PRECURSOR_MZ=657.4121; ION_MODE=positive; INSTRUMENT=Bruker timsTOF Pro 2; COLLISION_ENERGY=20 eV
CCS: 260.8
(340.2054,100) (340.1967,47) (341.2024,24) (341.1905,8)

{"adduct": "[2M+Na]+", "neutral_mass": "317.2103", "formula": "C18H27N3O2"}
